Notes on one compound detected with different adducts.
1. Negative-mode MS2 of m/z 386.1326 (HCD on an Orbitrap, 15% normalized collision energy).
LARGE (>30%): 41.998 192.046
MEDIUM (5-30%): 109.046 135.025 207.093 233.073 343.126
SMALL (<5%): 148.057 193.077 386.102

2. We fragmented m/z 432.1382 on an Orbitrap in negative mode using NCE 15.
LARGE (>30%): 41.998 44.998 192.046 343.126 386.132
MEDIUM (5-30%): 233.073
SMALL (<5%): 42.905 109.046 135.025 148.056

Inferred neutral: 387.1399 from 386.1326 as [M-H]-, 387.1400 from 432.1382 as [M+HCOO]-
formula	C20H19F2N3O3
fragments	from the [M-H]- precursor, 343.126 C19H17F2N2O2-; 233.073 C12H10FN2O2-; 192.046 C10H7FNO2-; 109.046 C7H6F-; 41.998 CNO-
smiles	C1(c2ccccc2F)C(=O)NCCN1C(=O)CNC(=O)Cc1cccc(F)c1
